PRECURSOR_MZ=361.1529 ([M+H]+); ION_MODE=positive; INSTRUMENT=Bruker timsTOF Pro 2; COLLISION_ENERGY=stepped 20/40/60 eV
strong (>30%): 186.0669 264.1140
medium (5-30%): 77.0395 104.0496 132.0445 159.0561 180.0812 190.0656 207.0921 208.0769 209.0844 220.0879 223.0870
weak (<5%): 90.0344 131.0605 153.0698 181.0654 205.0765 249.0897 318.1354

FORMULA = C18H16N8O
SMILES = Cc1nnnn1-c1cccc(NC(=O)c2ccccc2Cn2cncn2)c1
NAME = N-[3-(5-methyl-1H-1,2,3,4-tetrazol-1-yl)phenyl]-2-[(1H-1,2,4-triazol-1-yl)methyl]benzamide
